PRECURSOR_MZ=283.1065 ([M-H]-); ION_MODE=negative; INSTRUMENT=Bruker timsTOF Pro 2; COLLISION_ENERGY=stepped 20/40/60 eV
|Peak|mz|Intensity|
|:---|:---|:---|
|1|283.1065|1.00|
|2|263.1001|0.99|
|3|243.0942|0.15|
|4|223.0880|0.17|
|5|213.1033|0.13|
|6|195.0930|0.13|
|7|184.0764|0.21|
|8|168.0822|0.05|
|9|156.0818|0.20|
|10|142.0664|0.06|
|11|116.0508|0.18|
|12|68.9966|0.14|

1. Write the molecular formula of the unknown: C14H15F3N2O
2. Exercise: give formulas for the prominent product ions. 263.1001 C14H13F2N2O-, 243.0942 C14H12FN2O-, 223.0880 C14H11N2O-, 213.1033 C13H13N2O-, 184.0764 C12H10NO-, 156.0818 C11H10N-, 116.0508 C8H6N-, 68.9966 CF3-
3. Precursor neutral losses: FH (hydrogen fluoride) to 263.1001
4. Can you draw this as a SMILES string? [nH]1cc(CCCC(=O)NCC(F)(F)F)c2ccccc12
